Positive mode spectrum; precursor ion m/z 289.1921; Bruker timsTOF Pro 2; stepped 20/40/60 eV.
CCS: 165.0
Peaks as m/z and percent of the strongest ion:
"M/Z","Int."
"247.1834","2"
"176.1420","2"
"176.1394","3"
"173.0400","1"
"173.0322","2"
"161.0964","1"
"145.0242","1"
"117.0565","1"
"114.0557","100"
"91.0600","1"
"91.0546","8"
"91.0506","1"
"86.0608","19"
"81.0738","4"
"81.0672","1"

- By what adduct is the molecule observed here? [M+H]+
- What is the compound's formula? C17H24N2O2
- Name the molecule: N-[(1-benzylcyclobutyl)methyl]-2-(N-methylacetamido)acetamide
- Tentative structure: CC(=O)N(C)CC(=O)NCC1(Cc2ccccc2)CCC1
